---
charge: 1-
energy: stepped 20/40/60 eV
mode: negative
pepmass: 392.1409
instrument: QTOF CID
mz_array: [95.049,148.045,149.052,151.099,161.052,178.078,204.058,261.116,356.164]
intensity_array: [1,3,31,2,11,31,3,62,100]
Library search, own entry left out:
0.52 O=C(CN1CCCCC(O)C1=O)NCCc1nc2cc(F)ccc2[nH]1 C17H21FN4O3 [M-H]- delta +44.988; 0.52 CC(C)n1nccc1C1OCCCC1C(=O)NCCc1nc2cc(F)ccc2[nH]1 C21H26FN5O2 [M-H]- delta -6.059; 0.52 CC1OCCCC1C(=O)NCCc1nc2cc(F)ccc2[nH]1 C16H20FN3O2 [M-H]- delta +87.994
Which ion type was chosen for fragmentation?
[M+Cl]-
Composition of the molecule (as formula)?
C17H20FN7O
Deduced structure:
Cc1nnc2n1CC(C(=O)NCCc1nc3cc(F)ccc3[nH]1)N(C)C2
